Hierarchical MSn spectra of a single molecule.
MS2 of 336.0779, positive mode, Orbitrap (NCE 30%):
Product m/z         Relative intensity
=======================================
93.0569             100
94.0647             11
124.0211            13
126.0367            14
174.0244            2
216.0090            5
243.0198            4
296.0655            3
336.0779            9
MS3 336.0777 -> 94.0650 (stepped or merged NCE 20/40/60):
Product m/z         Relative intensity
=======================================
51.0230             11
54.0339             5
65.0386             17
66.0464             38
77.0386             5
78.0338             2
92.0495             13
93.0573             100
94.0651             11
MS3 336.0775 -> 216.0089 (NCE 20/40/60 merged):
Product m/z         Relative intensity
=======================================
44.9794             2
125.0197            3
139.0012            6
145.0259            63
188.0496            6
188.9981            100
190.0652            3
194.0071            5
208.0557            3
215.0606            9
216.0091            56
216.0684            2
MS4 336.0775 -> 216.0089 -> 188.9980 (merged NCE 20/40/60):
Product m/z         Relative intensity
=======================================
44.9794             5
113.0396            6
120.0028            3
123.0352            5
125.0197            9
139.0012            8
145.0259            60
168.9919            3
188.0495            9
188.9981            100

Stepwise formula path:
C16H13F3N3S+ -(C10H5F3N2S)-> C6H8N+
C16H13F3N3S+ -(C7H8N2)-> C9H5F3NS+ -(CHN)-> C8H4F3S+
Precursor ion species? [M+H]+
Formula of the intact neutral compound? C16H12F3N3S
Output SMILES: N#CC(=C(N)Sc1ccc(N)cc1)c1ccccc1C(F)(F)F
